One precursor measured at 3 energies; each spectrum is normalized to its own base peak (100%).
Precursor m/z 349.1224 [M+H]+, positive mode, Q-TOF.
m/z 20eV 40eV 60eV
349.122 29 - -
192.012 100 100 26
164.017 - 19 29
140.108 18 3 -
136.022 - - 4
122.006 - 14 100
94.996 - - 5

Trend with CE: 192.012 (C9H6NO2S+) dominant early, 122.006 (C6H4NS+) dominant late.
- Annotated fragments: 192.012 C9H6NO2S+, 164.017 C8H6NOS+, 140.108 C8H14NO+, 122.006 C6H4NS+
- Which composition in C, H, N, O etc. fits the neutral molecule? C17H20N2O4S
- SMILES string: c1(C(=O)N2CCCCC2CCC(=O)O)ccc2c(c1)NC(=O)CS2
